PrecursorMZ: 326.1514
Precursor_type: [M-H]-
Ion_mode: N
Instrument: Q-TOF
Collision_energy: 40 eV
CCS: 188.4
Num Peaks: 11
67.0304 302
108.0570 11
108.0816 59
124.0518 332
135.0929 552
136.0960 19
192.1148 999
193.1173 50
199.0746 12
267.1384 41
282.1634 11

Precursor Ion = C18H20N3O3-
Formula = C18H21N3O3
Smiles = CN(Cc1ccc(C(=O)O)cc1)C(=O)c1ccnn1C1CCCC1
